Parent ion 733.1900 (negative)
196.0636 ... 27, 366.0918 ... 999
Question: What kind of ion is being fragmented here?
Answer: [2M-H]-
Question: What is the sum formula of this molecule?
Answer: C19H17N3O3S
Question: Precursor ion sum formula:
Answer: C38H33N6O6S2-
Question: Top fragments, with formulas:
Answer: 366.0918 C19H16N3O3S-
Question: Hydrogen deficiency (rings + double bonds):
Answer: 13
Question: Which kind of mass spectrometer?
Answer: Bruker timsTOF Pro 2
Question: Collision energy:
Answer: 40 eV
Question: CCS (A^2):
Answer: 267.6
